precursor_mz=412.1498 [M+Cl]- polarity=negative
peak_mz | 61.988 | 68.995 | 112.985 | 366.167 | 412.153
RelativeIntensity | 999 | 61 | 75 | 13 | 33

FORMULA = C21H25F2NO3
SMILES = c1(C(C)CC(=O)NCC(O)c2ccc(OC(C)C)cc2)ccc(F)cc1F
INSTRUMENT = Orbitrap ID-X
COLLISION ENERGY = stepped or merged NCE 15/20/60
